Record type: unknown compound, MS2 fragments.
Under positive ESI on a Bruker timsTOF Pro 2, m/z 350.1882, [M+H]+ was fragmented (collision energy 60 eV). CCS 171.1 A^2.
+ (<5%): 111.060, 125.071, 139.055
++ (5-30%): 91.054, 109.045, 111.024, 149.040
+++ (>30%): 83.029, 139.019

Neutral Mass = 349.1802
Precursor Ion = C18H25FN3O3+
Fragments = 149.040 C9H6FO+, 139.019 C7H4FO2+, 111.024 C6H4FO+, 109.045 C7H6F+, 91.054 C7H7+, 83.029 C5H4F+
Diagnostic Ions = 109.045 = fluorobenzyl
Formula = C18H24FN3O3
Rdbe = 8
Groups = amide; urea; benzene ring; piperidine; aryl fluoride
Smiles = CCOc1c(F)cccc1C(=O)N1CCC2C(C1)NC(=O)N2C(C)C
